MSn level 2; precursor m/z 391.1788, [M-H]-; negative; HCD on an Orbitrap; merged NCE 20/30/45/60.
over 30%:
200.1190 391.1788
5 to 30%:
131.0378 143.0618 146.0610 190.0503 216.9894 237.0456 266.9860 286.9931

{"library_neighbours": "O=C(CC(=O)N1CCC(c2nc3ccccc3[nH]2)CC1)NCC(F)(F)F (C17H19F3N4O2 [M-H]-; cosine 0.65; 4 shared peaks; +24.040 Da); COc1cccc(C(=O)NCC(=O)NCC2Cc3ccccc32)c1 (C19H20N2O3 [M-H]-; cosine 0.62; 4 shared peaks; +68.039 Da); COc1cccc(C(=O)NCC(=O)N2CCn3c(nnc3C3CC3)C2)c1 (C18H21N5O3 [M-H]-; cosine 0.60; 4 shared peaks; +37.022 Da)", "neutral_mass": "392.1848", "formula": "C22H24N4O3", "groups": "amide, methoxy, benzene ring, pyridine, piperidine", "smiles": "COc1cccc(C(=O)NCC(=O)N2CCC(c3c[nH]c4ncccc34)CC2)c1"}
